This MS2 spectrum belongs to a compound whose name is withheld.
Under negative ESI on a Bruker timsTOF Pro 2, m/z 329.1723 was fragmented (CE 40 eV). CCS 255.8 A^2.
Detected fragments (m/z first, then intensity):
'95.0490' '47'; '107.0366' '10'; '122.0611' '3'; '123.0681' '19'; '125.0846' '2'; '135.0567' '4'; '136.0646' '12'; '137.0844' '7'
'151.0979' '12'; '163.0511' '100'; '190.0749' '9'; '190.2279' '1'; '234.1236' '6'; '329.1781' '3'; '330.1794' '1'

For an [M-H]- ion, the uncharged species has mass 329.1723 + 1.0073 = 330.1796 Da.
Exam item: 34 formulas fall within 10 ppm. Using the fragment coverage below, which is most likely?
C11H23ClN10 0.0 ppm, 99%
C16H22N6O2 -2.6 ppm, 99%
C16H27FN2O2S +5.6 ppm, 99%
C13H23FN6O3 -6.0 ppm, 99%
C14H27N4O3P -7.6 ppm, 99%
C16H22N6O2 and C11H23ClN10 tie on the fragments. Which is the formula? C16H22N6O2 (-2.6 ppm, RDBE 9).
Formulas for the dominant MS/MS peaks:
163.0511 C8H7N2O2-, loss of C8H14N4
151.0979 C7H11N4-, loss of C9H10N2O2
137.0844 C6H9N4-, loss of C10H12N2O2
123.0681 C5H7N4-, loss of C11H14N2O2
107.0366 C4H3N4-, loss of C12H18N2O2
The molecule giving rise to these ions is CCc1nc(OC)ccc1NC(=O)C1Cn2c(C)nnc2CN1C (C16H22N6O2).
